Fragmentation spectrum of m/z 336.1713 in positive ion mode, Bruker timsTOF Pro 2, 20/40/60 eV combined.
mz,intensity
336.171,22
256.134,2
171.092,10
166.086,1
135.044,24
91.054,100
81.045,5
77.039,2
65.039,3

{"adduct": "[M+H]+", "formula": "C20H21N3O2", "groups": "amide, methoxy, benzene ring, pyrazole", "smiles": "COc1ccc(C(=O)N(C)Cc2cnn(Cc3ccccc3)c2)cc1"}
